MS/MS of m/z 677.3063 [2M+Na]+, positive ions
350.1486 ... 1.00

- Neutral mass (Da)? 327.1583
- Anyone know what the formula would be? C18H21N3O3
- PRECURSOR_FORMULA: C36H42N6NaO6+
- Annotated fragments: 350.1486 C18H21N3NaO3+
- Which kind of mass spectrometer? Bruker timsTOF Pro 2
- CE: 40 eV
- Collision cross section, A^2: 251.2
